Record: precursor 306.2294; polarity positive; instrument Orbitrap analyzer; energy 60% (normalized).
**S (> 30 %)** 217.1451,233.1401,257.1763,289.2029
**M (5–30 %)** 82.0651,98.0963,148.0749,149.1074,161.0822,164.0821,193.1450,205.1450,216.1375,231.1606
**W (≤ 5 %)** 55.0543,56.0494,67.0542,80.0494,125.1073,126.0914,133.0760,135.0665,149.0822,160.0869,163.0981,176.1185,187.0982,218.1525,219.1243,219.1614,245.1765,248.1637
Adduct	[M+H]+
Formula	C16H27N5O
Smiles	COC1CC(CN)N(c2cc(N3CCC(C)CC3)ncn2)C1
